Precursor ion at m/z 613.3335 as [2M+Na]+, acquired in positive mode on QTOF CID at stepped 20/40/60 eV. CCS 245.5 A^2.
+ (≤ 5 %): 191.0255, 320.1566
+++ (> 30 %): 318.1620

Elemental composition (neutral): C15H25N3OS. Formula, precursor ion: C30H50N6NaO2S2+. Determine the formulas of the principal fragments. 318.1620 C15H25N3NaOS+. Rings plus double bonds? 5. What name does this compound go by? 3-(cyclobutylmethyl)-1-[(2-ethyl-1,3-thiazol-4-yl)methyl]-3-(propan-2-yl)urea. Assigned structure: CCc1nc(CNC(=O)N(CC2CCC2)C(C)C)cs1.
